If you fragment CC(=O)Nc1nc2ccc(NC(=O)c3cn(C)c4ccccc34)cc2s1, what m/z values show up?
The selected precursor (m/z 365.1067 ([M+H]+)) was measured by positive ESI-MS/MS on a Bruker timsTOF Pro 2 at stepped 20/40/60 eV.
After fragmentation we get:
strong (above 30% of base peak): 158.0605 [C10H8NO+], 166.0438 [C7H8N3S+], 323.0968 [C17H15N4OS+], 365.1075 [C19H17N4O2S+]
medium (5-30%): 130.0656 [C9H8N+], 132.0814 [C9H10N+], 192.0233 [C8H6N3OS+]
weak (below 5%): 77.0395 [C6H5+], 103.0547, 124.0221, 133.0637, 150.0009, 164.0283 [C7H6N3S+], 165.0359, 167.0280
